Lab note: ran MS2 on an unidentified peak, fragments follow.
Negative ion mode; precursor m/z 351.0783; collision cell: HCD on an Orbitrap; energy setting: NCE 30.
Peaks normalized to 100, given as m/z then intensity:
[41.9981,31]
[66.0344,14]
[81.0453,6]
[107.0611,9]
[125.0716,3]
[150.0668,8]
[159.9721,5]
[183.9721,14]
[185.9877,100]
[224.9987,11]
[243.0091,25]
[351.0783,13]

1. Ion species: [M-H]-
2. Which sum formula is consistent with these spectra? C16H18Cl2N4O
3. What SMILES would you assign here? Cc1cc(C(=O)N2CCCN(c3ccc(Cl)c(Cl)c3)CC2)n[nH]1
